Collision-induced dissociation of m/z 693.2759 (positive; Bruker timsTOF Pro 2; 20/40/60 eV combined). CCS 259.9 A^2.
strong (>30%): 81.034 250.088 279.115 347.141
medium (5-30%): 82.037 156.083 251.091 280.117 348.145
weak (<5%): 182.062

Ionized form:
[2M+H]+
Which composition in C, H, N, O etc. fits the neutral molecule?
C18H19FN2O4
Major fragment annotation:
347.141 C18H20FN2O4+; 81.034 C5H5O+
Putative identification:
N-(4-fluoro-2-methoxyphenyl)-1-[(furan-2-yl)methyl]-N-methyl-5-oxopyrrolidine-3-carboxamide
Structure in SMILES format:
N(C)(C(=O)C1CC(=O)N(Cc2ccco2)C1)c1ccc(F)cc1OC
